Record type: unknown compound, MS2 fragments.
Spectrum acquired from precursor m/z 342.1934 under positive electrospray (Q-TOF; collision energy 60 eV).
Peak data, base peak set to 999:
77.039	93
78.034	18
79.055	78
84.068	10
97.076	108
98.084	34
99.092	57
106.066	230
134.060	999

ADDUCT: [M+H]+
FORMULA: C18H23N5O2
NAME: 1-[3-(3-cyclopropyl-1,2,4-oxadiazol-5-yl)-4-methylpiperazin-1-yl]-2-(3-methylpyridin-4-yl)ethan-1-one
SMILES: Cc1cnccc1CC(=O)N1CCN(C)C(c2nc(C3CC3)no2)C1
